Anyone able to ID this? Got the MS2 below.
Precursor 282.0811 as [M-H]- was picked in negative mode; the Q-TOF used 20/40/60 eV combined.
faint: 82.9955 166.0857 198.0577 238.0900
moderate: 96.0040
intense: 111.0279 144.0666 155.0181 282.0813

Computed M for [M-H]-: 282.0811 + 1.0073 = 283.0884
27 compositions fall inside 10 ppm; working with C13H17NO4S (+1.9 ppm; RDBE 6).
How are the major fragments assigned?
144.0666 C6H10NO3-, loss of C7H6OS
111.0279 C6H7S-, loss of C7H9NO4
96.0040 C5H4S-, loss of C8H12NO4
Substructure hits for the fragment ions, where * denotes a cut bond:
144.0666 *N1CCOC(CC(=O)O)C1
111.0279 *C(C)c1cccs1
96.0040 *C(*)c1cccs1
Correct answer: CC(C(=O)N1CCOC(CC(=O)O)C1)c1cccs1 with formula C13H17NO4S
